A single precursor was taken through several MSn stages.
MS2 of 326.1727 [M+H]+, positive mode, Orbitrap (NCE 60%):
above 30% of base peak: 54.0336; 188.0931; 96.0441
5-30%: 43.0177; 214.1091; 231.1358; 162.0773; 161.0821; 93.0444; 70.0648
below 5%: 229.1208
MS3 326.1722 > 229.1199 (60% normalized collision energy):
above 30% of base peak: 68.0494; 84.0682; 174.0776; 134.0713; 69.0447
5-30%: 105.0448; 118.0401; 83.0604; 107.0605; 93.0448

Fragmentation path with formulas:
C16H20N7O+ -(C5H7NO)-> C11H13N6+
Q: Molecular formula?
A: C16H19N7O
Q: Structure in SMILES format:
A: Cc1oncc1CN1CCN(c2cc(-n3cccn3)ncn2)CC1
